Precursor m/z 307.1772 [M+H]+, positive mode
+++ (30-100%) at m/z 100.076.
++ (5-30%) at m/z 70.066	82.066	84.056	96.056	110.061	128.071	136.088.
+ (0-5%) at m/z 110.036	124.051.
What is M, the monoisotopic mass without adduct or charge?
306.1692
Candidate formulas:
C12H23FN4O4 (-1.3 ppm), C15H22N4O3 (+2.4 ppm), C14H27ClN2O3 (-3.6 ppm), C12H26N4O3S (-8.6 ppm), C10H20F2N8O (-9.4 ppm); 15 CHNOPSFCl formulas within 10 ppm
MolecularFormula:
C15H22N4O3
Annotate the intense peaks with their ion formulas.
128.071 C6H10NO2+; 110.061 C6H8NO+; 100.076 C5H10NO+; 96.056 C4H6N3+; 70.066 C4H8N+
Tentative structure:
C(C(=O)Nc1ccnn1C1CCCC1)N1CCCC1C(=O)O
Name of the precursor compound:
1-{[(1-cyclopentyl-1H-pyrazol-5-yl)carbamoyl]methyl}pyrrolidine-2-carboxylic acid
Instrument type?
Bruker timsTOF Pro 2
CE:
60 eV
Collision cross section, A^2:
169.9
